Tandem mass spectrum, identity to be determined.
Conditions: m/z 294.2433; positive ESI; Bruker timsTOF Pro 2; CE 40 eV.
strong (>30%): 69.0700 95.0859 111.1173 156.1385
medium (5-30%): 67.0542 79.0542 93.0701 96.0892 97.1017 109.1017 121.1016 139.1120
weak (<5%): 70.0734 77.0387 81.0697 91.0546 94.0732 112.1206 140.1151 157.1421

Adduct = [M+H]+
Formula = C18H31NO2
Smiles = CC1CCCC(CC(=O)NC2CCCC23CCOCC3)C1
Name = 2-(3-methylcyclohexyl)-N-{8-oxaspiro[4.5]decan-1-yl}acetamide
